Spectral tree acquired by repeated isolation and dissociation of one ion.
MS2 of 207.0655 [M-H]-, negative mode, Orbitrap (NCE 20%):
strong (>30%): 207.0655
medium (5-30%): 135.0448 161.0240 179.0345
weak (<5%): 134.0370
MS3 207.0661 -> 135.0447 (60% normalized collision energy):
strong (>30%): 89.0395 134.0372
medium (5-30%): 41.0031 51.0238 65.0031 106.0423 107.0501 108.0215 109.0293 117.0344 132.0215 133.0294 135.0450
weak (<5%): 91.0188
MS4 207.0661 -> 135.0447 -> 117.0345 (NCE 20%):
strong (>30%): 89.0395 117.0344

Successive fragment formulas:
C11H11O4- -(C3H4O2)-> C8H7O2- -(H2O)-> C8H5O-
- Identify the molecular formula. C11H12O4
- Natural-product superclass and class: Shikimates and Phenylpropanoids > Phenylpropanoids (C6-C3)
- Suggested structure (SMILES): CCOC(=O)C=Cc1ccc(O)c(O)c1
- Library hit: Ethyl caffeate
- Literature-reported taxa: Solanum melongena, Vincetoxicum shaanxiense, Ligularia veitchiana, Cichorium endivia, among others
